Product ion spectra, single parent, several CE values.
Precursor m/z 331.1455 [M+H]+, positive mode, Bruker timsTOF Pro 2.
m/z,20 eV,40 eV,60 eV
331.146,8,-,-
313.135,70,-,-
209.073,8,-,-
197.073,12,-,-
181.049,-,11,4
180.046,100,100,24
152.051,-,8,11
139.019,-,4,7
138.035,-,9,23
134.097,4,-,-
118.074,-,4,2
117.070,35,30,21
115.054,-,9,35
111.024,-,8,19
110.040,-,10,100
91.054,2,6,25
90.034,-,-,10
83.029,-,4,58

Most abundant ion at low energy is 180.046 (C9H7FNO2+); at high energy it is 110.040 (C6H5FN+).
FRAGMENTS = 313.135 C18H18FN2O2+; 197.073 C9H10FN2O2+; 180.046 C9H7FNO2+; 152.051 C8H7FNO+; 138.035 C7H5FNO+; 117.070 C9H9+; 115.054 C9H7+; 110.040 C6H5FN+
FORMULA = C18H19FN2O3
SMILES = CC(=O)Nc1ccc(F)c(C(=O)NCC(O)Cc2ccccc2)c1
